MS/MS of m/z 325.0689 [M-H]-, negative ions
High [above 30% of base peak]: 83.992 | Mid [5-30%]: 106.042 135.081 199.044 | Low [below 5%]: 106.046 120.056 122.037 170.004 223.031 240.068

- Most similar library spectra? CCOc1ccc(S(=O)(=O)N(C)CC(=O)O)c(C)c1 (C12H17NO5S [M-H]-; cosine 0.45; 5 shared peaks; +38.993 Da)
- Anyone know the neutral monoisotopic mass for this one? 326.0759
- Which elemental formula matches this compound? C14H18N2O3S2
- Proposed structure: CCOc1ccc(S(=O)(=O)NC(C)c2nccs2)c(C)c1
- Which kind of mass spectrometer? Bruker timsTOF Pro 2
- CE: 40 eV
- CCS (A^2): 175.4
